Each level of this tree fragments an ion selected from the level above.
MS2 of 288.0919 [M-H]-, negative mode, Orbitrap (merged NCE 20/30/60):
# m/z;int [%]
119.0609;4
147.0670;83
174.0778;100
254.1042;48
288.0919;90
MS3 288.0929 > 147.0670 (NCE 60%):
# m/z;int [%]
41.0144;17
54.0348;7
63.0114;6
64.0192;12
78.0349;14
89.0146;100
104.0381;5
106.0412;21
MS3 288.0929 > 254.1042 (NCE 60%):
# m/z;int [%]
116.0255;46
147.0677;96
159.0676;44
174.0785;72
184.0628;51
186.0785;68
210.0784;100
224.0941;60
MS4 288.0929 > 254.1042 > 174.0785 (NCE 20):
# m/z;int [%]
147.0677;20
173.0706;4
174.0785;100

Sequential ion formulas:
C13H14N5OS- -(C6H7NOS)-> C7H7N4-
C13H14N5OS- -(H2S)-> C13H12N5O- -(C5H4O)-> C8H8N5-
What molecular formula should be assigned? C13H15N5OS. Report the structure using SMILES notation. Cc1nc(-c2ccnc(NC(=O)CC3CSC3)c2)n[nH]1.
